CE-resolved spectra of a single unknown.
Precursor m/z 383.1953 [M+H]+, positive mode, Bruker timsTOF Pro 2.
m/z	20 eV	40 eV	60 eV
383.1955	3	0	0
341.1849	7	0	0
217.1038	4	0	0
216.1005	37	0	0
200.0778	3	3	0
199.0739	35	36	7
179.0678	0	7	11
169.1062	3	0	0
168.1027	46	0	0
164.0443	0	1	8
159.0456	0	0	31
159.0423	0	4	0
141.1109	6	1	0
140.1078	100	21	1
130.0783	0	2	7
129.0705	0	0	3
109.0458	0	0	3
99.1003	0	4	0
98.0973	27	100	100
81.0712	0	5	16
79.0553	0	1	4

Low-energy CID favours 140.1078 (C8H14NO+), whereas high-energy CID favours 98.0973 (C6H12N+).
Neutral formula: C20H25F3N2O2
Structure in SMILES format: CC(=O)NC(CC1CCC1)C(=O)NC1CC(c2ccc(C(F)(F)F)cc2)C1
